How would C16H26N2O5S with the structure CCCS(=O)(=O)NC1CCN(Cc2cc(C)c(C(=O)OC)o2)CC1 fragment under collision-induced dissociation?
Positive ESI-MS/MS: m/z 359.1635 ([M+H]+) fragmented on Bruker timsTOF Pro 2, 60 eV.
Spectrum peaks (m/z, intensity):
+++, above 30% of base peak | 93.034 [C6H5O+] / 97.066 [C6H9O+] / 125.060 [C7H9O2+] / 153.055 [C8H9O3+]
++, 5-30% | 82.042 [C5H6O+]
+, below 5% | 65.040 [C5H5+] / 95.050 [C6H7O+] / 123.044 [C7H7O2+]
